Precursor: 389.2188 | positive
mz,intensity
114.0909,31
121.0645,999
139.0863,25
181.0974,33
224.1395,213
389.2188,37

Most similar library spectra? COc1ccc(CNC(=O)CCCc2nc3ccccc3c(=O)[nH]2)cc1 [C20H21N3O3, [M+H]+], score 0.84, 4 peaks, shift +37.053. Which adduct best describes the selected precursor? [M+H]+. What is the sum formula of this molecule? C20H28N4O4. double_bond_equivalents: 9. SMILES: COc1ccc(CNC(=O)CN2CCC(N3C(=O)OC4CNCC43)CC2)cc1. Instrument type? Orbitrap ID-X. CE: NCE 30.
